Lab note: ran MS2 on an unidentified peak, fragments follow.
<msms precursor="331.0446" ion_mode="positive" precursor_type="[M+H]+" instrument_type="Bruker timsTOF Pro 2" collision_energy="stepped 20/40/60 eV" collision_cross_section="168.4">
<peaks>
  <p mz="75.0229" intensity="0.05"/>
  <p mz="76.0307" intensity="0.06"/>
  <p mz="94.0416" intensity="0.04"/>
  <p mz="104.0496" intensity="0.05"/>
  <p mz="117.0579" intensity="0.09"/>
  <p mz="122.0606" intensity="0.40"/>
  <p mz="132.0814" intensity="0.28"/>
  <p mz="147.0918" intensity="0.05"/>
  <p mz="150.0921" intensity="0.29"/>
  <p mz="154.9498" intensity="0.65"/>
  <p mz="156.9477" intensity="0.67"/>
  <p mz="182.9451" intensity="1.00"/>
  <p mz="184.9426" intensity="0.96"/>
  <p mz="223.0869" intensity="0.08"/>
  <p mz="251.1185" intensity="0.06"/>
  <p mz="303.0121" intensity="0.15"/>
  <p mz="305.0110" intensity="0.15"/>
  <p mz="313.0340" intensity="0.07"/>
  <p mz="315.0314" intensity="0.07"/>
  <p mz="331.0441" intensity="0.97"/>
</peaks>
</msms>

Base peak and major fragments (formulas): 303.0121 C14H12BrN2O+, 182.9451 C7H4BrO+, 154.9498 C6H4Br+, 132.0814 C9H10N+, 122.0606 C7H8NO+. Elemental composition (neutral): C16H15BrN2O. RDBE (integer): 10. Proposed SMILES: O=C(Nc1ccc2c(c1)NCCC2)c1ccccc1Br.
